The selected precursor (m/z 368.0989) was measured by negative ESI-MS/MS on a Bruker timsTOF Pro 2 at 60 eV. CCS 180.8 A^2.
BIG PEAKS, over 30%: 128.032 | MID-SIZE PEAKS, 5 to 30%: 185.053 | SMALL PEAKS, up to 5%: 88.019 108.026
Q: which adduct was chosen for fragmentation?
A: [M+Cl]-
Q: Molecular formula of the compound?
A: C17H17F2N3O2
Q: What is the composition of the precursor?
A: C17H17ClF2N3O2-
Q: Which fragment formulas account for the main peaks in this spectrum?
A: 185.053 C8H7F2N2O-; 128.032 C6H4F2N-; 88.019 C6H2N-
Q: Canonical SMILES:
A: Cc1ccc(CNC(=O)NCC(=O)Nc2ccc(F)c(F)c2)cc1
